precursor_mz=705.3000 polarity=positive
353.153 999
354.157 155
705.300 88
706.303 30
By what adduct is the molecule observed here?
[2M+H]+
So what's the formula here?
C17H24N2O4S
Ion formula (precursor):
C34H49N4O8S2+
Determine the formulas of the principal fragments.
353.153 C17H25N2O4S+
Instrument:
Bruker timsTOF Pro 2
Which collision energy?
20 eV
CCS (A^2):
263.6
